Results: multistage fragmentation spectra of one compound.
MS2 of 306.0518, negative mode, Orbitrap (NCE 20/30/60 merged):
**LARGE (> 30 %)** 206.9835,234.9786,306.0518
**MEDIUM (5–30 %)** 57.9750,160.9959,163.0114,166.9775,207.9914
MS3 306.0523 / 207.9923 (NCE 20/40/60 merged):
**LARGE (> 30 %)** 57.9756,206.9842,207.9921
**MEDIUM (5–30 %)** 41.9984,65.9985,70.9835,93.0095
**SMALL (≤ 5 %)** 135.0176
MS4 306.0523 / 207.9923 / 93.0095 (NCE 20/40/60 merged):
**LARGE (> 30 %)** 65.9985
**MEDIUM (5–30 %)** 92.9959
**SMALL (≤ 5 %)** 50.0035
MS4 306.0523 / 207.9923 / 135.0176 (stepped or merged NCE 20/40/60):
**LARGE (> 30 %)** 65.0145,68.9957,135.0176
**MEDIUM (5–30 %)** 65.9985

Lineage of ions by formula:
C11H11F3N3O2S-, minus C5H8NO gives C6H3F3N2OS-, minus C2H2F3S gives C4HN2O-
C11H11F3N3O2S-, minus C5H8NO gives C6H3F3N2OS-, minus C2HOS gives C4H2F3N2-
1. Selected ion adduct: [M-H]-
2. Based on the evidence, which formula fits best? C11H12F3N3O2S
3. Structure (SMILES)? O=C(CSc1nc(=O)cc(C(F)(F)F)[nH]1)N1CCCC1
